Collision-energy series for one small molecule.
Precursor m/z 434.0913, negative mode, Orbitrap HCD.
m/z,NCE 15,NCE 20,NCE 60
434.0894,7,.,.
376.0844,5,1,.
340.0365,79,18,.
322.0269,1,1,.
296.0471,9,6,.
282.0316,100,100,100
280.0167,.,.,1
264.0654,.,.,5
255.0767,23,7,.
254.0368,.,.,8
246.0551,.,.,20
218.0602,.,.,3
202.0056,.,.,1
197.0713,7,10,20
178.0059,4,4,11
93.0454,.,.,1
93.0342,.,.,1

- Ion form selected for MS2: [M-H]-
- Major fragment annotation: 255.0767 C14H11N2O3-; 246.0551 C16H8NO2-; 197.0713 C12H9N2O-; 178.0059 C9H5ClNO-
- Predicted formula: C23H18ClN3O4
- Assign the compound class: Quinolines and derivatives / Hydroxyquinolines
- Elucidated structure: O=C(O)COc1ccccc1C(Nc1ccccn1)c1cc(Cl)c2cccnc2c1O
- Compound: Mcl1-IN-1
